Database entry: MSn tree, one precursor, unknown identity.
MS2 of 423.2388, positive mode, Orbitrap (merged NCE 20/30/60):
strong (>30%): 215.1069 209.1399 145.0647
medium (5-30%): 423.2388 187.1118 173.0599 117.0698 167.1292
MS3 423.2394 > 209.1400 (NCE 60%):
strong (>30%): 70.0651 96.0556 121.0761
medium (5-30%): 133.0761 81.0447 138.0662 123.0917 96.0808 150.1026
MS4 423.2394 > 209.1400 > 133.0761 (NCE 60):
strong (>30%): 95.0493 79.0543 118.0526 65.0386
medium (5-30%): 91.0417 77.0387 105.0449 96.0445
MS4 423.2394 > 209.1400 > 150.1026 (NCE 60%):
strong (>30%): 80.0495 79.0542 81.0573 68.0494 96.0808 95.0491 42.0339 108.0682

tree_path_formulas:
C24H31N4O3+ -(C14H14O2)-> C10H17N4O+ -(C2H8N2O)-> C8H9N2+
C24H31N4O3+ -(C14H14O2)-> C10H17N4O+ -(C2H5NO)-> C8H12N3+
What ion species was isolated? [M+H]+. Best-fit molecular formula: C24H30N4O3. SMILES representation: CC(=O)Nc1cn[nH]c1C1CCCN(C(=O)Cc2coc3cc(C)c(C(C)C)cc23)C1.
